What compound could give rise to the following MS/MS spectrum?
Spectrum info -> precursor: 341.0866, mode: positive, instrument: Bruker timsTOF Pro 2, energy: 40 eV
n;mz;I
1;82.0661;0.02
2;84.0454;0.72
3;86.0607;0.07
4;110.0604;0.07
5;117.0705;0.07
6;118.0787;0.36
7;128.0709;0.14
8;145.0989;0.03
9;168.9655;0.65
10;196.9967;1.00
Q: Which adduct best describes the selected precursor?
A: [M+H]+
Q: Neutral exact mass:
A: 340.0786
Q: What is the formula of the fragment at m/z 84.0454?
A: C4H6NO+
Q: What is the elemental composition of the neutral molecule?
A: C15H21BrN2O2
Q: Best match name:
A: N-[2-(4-bromophenyl)propan-2-yl]-2-(morpholin-2-yl)acetamide
Q: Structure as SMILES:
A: CC(C)(NC(=O)CC1CNCCO1)c1ccc(Br)cc1
